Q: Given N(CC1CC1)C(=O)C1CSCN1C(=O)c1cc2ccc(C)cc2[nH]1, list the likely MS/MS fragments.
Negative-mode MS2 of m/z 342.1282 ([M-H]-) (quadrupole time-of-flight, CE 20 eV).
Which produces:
strong (>30%): 296.1408 [C17H18N3O2-]
medium (5-30%): 199.0872 [C12H11N2O-] 278.1276 [C17H16N3O-]
weak (<5%): 278.1345
CCS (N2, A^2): 193.3
